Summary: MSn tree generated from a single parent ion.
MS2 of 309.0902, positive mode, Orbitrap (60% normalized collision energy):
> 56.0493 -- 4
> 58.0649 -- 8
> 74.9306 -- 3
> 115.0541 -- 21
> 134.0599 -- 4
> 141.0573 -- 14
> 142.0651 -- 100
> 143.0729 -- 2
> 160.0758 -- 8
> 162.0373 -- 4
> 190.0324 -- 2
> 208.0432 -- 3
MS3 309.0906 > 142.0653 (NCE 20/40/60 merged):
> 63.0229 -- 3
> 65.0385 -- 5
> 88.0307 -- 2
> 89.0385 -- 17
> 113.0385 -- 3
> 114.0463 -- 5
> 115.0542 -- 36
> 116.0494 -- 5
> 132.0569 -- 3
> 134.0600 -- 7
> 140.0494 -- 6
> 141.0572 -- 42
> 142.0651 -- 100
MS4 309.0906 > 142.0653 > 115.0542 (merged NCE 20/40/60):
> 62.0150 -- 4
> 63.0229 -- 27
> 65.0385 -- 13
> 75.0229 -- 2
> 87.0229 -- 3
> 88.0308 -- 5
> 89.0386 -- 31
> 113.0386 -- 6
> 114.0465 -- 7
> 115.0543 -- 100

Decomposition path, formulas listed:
C14H17N2O4S+ -(C4H9NO4S)-> C10H8N+ -(CHN)-> C9H7+
- Which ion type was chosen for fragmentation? [M+H]+
- State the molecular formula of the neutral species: C14H16N2O4S
- Tentative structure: Cc1cc(S(=O)(=O)N(C)C(C)C(=O)O)c2ncccc2c1
